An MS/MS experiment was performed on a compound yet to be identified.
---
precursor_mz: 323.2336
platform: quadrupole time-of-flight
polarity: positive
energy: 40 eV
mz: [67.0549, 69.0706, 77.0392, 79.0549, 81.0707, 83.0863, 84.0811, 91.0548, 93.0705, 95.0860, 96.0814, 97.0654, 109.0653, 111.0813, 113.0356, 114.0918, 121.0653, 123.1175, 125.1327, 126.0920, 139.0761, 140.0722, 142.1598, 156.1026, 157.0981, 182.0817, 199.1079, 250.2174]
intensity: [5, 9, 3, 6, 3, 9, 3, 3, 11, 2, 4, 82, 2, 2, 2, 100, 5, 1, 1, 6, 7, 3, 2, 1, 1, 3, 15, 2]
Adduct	[M+H]+
Neutral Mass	322.2256
Precursor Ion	C18H31N2O3+
Fragments	199.1079 C9H15N2O3+; 139.0761 C8H11O2+; 126.0920 C7H12NO+; 114.0918 C6H12NO+; 97.0654 C6H9O+; 93.0705 C7H9+; 83.0863 C6H11+; 69.0706 C5H9+
Formula	C18H30N2O3
Rdbe	5
Groups	imide; urea
Smiles	CC1CCCC(CN2C(=O)CC(C3CCOCC3)NC2=O)C1C
